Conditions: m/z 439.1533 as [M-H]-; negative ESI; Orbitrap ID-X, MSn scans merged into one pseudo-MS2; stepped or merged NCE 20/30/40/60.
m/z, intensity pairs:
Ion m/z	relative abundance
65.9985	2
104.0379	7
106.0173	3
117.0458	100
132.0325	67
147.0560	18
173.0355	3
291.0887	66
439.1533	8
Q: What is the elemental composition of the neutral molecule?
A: C24H20N6O3
Q: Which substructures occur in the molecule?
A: amide, methoxy, benzene ring, pyridine, imidazole, pyrazole
Q: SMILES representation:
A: COc1ccn2c(C(=O)Nc3ccc(NC(=O)c4cc5ccccn5n4)cc3C)cnc2c1
